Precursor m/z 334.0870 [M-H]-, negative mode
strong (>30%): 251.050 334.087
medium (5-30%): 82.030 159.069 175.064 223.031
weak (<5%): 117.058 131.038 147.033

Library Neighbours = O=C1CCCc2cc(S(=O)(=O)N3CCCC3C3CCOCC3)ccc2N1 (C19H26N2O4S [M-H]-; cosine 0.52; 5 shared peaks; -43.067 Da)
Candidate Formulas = C15H17N3O4S (+0.9 ppm), C13H20ClFN3O2P (-6.8 ppm), C11H19ClN5O3P (+8.6 ppm); 75 CHNOPSFCl formulas within 10 ppm
Formula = C15H17N3O4S
Precursor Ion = C15H16N3O4S-
Fragments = 251.050 C11H11N2O3S-; 159.069 C10H9NO-; 131.038 C8H5NO-; 82.030 C4H4NO-
Smiles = Cc1cnc(CNS(=O)(=O)c2ccc3c(c2)CCCC(=O)N3)o1
Instrument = Bruker timsTOF Pro 2
Collision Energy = stepped 20/40/60 eV
Ccs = 178.6
